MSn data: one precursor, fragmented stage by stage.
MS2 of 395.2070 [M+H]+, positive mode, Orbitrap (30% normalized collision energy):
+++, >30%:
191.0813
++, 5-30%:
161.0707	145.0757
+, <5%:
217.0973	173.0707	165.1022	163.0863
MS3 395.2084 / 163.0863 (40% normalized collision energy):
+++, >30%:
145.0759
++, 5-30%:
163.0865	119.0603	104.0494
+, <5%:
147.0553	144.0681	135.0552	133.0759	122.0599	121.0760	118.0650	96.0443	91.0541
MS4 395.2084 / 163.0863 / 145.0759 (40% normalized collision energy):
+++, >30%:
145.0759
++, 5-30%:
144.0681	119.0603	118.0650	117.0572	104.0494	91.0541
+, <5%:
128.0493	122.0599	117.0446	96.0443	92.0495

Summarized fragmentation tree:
C22H27N4O3+, minus C13H16N2O2 gives C9H11N2O+, minus H2O gives C9H9N2+
{"formula": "C22H26N4O3", "smiles": "C1(NC(=O)c2cccnc2N2CCOCC2)CCCN(c2ccc(C)cc2)C1=O"}
